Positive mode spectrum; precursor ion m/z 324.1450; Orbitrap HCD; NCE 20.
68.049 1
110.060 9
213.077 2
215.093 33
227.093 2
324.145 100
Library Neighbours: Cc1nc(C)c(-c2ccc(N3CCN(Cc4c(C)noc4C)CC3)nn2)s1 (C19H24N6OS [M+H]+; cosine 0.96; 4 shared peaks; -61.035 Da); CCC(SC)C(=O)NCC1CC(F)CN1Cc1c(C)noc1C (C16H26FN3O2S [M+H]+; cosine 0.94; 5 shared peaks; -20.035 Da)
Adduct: [M+H]+
Formula: C17H17N5O2
Groups: benzene ring, imidazole
Smiles: Cc1noc(C)c1CN1CC(O)=C(c2nc3ccccc3[nH]2)C1=N
